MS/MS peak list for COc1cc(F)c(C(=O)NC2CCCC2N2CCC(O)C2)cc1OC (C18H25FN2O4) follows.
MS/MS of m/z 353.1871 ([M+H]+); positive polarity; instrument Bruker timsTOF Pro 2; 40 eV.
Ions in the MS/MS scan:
m/z: 142.0433 Int.: 69 [C7H7FO2+]; m/z: 154.1233 Int.: 31 [C9H16NO+]; m/z: 157.0666 Int.: 111 [C8H10FO2+]; m/z: 183.0460 Int.: 1000 [C9H8FO3+]; m/z: 200.0724 Int.: 368 [C9H11FNO3+]; m/z: 266.1193 Int.: 235 [C14H17FNO3+]
